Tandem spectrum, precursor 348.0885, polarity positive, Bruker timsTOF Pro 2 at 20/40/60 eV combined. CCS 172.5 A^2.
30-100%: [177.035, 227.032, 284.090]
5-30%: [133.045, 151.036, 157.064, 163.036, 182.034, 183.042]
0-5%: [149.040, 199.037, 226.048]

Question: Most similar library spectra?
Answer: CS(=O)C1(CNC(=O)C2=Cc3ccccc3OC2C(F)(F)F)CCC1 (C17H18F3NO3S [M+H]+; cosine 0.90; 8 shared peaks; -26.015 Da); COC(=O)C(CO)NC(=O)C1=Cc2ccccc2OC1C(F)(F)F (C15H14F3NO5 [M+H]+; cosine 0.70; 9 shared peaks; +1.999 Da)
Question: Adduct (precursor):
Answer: [M+H]+
Question: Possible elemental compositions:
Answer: C14H15F2NO7 (-1.3 ppm), C15H16F3NO3S (+2.7 ppm), C17H17NO5S (-4.4 ppm), C10H19F2N3O4S2 (+7.8 ppm); 90 CHNOPSFCl formulas within 10 ppm
Question: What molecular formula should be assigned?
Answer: C15H16F3NO3S
Question: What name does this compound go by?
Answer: N-(1-methanesulfinylpropan-2-yl)-2-(trifluoromethyl)-2H-chromene-3-carboxamide
Question: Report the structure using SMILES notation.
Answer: CC(CS(C)=O)NC(=O)C1=Cc2ccccc2OC1C(F)(F)F
